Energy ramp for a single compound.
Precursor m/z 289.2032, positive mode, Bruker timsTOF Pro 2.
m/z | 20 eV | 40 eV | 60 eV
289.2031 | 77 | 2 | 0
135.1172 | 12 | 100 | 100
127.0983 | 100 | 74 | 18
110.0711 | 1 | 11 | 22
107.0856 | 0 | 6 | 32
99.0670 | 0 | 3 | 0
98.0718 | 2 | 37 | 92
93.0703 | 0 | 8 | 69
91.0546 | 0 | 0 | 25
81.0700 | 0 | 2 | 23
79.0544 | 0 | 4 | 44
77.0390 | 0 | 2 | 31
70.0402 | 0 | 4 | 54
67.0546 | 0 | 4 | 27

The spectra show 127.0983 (C5H11N4+) as the strongest signal at low energy, with 135.1172 (C10H15+) taking its place at high energy.
Note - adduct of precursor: [M+H]+
Q: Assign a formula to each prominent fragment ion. 135.1172 C10H15+; 127.0983 C5H11N4+; 110.0711 C5H8N3+; 107.0856 C8H11+; 98.0718 C4H8N3+; 93.0703 C7H9+; 81.0700 C6H9+; 79.0544 C6H7+
Write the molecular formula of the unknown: C16H24N4O
Candidate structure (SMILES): CCn1cnnc1CNC(=O)C1C2CC3CC(C2)CC1C3
